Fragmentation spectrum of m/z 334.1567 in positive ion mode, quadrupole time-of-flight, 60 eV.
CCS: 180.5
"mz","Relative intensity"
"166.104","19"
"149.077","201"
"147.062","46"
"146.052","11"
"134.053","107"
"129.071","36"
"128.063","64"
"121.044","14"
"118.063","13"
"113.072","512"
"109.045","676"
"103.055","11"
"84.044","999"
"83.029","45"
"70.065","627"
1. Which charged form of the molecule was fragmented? [M+H]+
2. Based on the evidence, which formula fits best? C17H20FN3O3
3. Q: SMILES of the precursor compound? CC1(C)C(=O)NC(=O)N1CC(=O)N1CCC(c2ccc(F)cc2)C1
